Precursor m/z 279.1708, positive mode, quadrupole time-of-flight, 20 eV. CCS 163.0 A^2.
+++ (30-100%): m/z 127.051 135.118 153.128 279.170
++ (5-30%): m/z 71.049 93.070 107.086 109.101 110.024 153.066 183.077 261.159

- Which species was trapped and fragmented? [M+H]+
- Formula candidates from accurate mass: C15H22N2O3 (+1.7 ppm), C13H27O4P (-4.2 ppm), C14H27ClO3 (-4.8 ppm), C15H25ClF2 (+8.0 ppm), C15H22F4 (-8.1 ppm); 12 CHNOPSFCl formulas within 10 ppm
- Deduce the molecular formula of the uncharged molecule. C15H22N2O3
- Identify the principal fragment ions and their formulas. 153.128 C10H17O+, 153.066 C7H9N2O2+, 135.118 C10H15+, 127.051 C5H7N2O2+, 110.024 C5H4NO2+, 109.101 C8H13+, 107.086 C8H11+, 93.070 C7H9+
- Functional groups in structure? amide
- Top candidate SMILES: O=C(Cc1ccon1)NC1CCOC2(CCCCC2)C1
- Name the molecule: N-{1-oxaspiro[5.5]undecan-4-yl}-2-(1,2-oxazol-3-yl)acetamide
